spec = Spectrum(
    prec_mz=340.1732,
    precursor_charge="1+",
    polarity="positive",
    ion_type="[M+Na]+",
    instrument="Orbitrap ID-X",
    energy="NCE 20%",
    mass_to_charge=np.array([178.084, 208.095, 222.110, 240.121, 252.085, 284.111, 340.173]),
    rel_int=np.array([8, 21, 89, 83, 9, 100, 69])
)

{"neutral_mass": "317.1838", "candidate_formulas": "C11H23F4N5O (+0.3 ppm), C15H27NO6 (+0.4 ppm), C11H24ClN9 (-1.1 ppm), C13H27ClF3N3 (-1.8 ppm); 9 CHNOPSFCl formulas within 5 ppm", "formula": "C15H27NO6", "neutral_losses": "C4H8 (butene) to 284.111; C5H8O2 (a Boc group, as isobutene + CO2) to 240.121", "rdbe": "3", "groups": "carboxylic acid, methoxy, carbamate, pyrrolidine", "smiles": "COCOC(C(C)C(=O)O)C1CCCN1C(=O)OC(C)(C)C", "name": "Monomethyl auristatin E intermediate-2"}
